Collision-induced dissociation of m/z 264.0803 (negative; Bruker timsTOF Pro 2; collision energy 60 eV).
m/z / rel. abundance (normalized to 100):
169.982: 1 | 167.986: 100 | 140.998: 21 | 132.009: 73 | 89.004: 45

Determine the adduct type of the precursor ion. [M-H]-
Note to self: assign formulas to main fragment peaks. 167.986 C7H3ClNO2-, 132.009 C7H2NO2-, 89.004 C6HO-
How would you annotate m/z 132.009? C7H2NO2-
Name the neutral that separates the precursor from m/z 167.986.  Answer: C7H12
Determine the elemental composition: C14H16ClNO2
Which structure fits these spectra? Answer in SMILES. COc1ccc(NC(=O)CC2C=CCC2)cc1Cl
